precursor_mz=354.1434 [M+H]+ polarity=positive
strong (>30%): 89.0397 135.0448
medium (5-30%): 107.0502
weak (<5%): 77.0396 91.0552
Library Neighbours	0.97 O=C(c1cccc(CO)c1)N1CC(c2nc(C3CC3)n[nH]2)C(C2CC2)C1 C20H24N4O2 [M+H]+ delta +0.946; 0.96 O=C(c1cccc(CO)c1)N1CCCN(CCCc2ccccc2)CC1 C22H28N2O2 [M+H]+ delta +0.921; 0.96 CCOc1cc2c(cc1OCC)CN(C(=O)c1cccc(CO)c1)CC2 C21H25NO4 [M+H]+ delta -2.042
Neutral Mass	353.1351
Formula	C17H18F3N3O2
Smiles	O=C(c1cccc(CO)c1)N1CCCC(c2ncc(C(F)(F)F)[nH]2)C1
Instrument	Bruker timsTOF Pro 2
Collision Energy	60 eV
Ccs	180.2
